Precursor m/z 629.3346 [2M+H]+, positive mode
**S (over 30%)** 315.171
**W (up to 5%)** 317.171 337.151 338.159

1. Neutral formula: C18H22N2O3
2. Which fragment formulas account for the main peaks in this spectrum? 315.171 C18H23N2O3+
3. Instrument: Bruker timsTOF Pro 2
4. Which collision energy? 40 eV
5. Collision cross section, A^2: 258.6
